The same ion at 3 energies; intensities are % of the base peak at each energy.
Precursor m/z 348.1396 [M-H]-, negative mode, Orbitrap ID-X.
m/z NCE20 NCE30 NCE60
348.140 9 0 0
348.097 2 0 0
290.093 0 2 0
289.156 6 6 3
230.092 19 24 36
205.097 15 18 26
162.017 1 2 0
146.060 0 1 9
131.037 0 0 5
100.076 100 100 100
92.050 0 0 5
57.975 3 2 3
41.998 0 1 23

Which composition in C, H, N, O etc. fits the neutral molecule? C17H23N3O3S
Which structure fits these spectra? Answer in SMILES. N(C(=S)NC(=O)C(C)(C)C)c1ccc(C(=O)N2CCOCC2)cc1
What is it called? 2,2-dimethyl-N-{[4-(morpholin-4-ylcarbonyl)phenyl]carbamothioyl}propanamide
